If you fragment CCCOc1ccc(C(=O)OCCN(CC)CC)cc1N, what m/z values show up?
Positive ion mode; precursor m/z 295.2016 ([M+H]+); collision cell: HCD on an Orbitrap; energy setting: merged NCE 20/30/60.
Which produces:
mass|Intensity
44.049|14
72.081|20
80.049|6
100.112|100
108.044|11
126.055|9
136.039|57
178.086|50
180.066|11
222.113|26
295.202|26
